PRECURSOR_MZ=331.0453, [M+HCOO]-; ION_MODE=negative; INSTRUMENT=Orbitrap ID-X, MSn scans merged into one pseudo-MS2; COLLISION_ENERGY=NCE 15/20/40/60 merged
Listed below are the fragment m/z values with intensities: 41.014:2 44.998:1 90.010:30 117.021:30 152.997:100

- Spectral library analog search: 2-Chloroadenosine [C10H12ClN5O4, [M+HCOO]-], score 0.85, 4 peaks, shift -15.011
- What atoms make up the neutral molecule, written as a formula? C10H11ClN4O4
- Determine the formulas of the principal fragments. 152.997 C5H2ClN4-, 117.021 C5HN4-
- Ontology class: Nucleosides, nucleotides, and analogues / Purine nucleosides
- Which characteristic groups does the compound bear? alcohol, imidazole, pyrimidine, aryl chloride
- Tentative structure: OCC1OC(n2cnc3c(Cl)ncnc32)C(O)C1O
- Which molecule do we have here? 6-Chloropurine riboside
